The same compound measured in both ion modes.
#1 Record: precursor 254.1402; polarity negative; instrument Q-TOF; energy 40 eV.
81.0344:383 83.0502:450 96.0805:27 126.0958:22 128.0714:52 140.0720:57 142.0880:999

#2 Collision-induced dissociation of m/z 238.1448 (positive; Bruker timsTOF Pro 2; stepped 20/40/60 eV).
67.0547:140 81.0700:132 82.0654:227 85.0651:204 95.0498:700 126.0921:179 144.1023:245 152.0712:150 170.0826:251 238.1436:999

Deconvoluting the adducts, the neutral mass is 255.1475 from 254.1402 as [M-H]-, 255.1481 from 238.1448 as [M+H-H2O]+.
{"formula": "C13H21NO4", "fragments": "from the [M-H]- precursor, 142.0880 C7H12NO2-; 140.0720 C7H10NO2-; 128.0714 C6H10NO2-; 83.0502 C5H7O-; 81.0344 C5H5O-", "smiles": "O=C(O)CC1CCN(C(=O)C2(O)CCCC2)CC1"}
